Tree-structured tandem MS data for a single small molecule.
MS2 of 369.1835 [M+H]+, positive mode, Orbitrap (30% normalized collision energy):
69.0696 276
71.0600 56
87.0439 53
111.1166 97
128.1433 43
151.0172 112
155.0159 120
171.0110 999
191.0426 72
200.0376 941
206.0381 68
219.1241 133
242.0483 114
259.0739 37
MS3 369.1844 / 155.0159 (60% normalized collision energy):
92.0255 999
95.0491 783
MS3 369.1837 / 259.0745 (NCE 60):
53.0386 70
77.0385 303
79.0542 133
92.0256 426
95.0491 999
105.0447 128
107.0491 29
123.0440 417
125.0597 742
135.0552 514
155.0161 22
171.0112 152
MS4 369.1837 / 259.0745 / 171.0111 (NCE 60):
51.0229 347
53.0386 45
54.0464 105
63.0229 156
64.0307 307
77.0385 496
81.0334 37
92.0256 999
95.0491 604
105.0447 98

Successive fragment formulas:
C18H29N2O4S+, minus C11H22N2O2 gives C7H7O2S+
C18H29N2O4S+, minus C8H14 gives C10H15N2O4S+, minus C3H8N2O gives C7H7O3S+
Best-fit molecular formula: C18H28N2O4S. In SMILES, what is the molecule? COc1ccc(S(=O)(=O)NCCC(=O)NC2CCCCCCC2)cc1.
